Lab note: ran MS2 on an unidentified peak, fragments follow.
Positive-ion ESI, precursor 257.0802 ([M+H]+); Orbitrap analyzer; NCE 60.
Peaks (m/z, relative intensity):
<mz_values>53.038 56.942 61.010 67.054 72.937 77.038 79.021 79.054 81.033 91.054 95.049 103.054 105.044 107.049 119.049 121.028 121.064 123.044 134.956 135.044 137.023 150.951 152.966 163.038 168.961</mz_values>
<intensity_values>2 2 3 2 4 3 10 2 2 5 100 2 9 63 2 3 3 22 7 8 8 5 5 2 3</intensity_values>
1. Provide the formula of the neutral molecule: C15H12O4
2. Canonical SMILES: O=C1c2ccc(O)cc2OCC1c1ccc(O)cc1
3. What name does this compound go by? s-dihydrodaidzein
